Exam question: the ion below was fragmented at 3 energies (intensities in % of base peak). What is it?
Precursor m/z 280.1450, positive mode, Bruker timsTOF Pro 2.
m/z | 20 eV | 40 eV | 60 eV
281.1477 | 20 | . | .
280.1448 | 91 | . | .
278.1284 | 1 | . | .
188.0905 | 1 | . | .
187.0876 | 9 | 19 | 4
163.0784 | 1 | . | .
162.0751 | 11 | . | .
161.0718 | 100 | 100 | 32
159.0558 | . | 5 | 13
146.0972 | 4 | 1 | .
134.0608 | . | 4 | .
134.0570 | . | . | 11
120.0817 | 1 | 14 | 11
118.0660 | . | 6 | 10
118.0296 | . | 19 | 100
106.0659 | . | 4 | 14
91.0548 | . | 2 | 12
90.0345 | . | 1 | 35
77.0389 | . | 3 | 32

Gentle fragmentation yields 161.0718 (C9H9N2O+) as the main ion, while stronger fragmentation makes 118.0296 (C7H4NO+) the main ion.
How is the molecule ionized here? [M+H]+. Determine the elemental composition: C17H17N3O. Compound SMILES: c1cc2c(N3CCN(c4ccccc4)CC3)nccc2o1. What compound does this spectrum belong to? 1-{furo[3,2-c]pyridin-4-yl}-4-phenylpiperazine.
